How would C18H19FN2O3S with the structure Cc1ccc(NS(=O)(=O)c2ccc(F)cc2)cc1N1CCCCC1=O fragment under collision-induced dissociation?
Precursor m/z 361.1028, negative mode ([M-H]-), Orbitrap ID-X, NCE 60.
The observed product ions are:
[203.1179,100%];[361.1018,36%];[158.9913,24%];[202.1102,21%];[241.1136,17%];[297.1399,14%];[147.0919,10%];[225.0823,10%];[111.0245,9%];[198.0714,7%];[215.0980,6%];[95.0296,5%];[239.0981,5%];[98.0605,4%];[136.0008,2%];[295.1241,2%]
